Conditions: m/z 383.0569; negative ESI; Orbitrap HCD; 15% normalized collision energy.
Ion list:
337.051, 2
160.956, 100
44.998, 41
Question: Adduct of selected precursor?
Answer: [M+HCOO]-
Question: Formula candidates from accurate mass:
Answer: C9H9F3N6O5 (+0.1 ppm), C11H21ClF2O3S2 (-0.5 ppm), C16H16Cl2N2O2 (-0.6 ppm), C19H11FO5 (-1.0 ppm), C14H20ClFO2S2 (+2.9 ppm); 60 CHNOPSFCl formulas within 5 ppm
Question: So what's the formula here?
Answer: C16H16Cl2N2O2
Question: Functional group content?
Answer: amide; benzene ring; pyridine; aryl chloride
Question: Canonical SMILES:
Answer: O=C(CCCOc1ccc(Cl)cc1Cl)NCc1ccncc1
Question: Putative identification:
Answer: 4-(2,4-dichlorophenoxy)-N-(pyridin-4-ylmethyl)butanamide
